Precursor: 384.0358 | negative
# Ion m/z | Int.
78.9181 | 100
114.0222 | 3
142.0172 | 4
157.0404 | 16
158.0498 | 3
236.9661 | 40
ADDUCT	[M-H]-
FORMULA	C18H16BrN3O2
FRAGMENTS	236.9661 C9H6BrN2O-; 158.0498 C9H6N2O-; 157.0404 C9H5N2O-; 142.0172 C8H2N2O-; 78.9181 Br-
GROUPS	amide, benzene ring, pyrimidine, aryl bromide
SMILES	O=C(Cc1nc2ccc(Br)cc2c(=O)[nH]1)NCCc1ccccc1
INSTRUMENT	Bruker timsTOF Pro 2
COLLISION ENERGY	60 eV
CCS	182.1
